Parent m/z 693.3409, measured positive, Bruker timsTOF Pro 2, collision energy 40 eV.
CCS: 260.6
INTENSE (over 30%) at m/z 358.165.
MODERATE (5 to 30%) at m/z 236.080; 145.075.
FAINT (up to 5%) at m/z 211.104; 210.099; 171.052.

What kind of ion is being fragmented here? [2M+Na]+. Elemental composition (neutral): C19H21N5O. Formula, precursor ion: C38H42N10NaO2+. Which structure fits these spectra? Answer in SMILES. C(CNC(=O)NCCc1ccn(-c2ccccc2)n1)c1ccccn1.
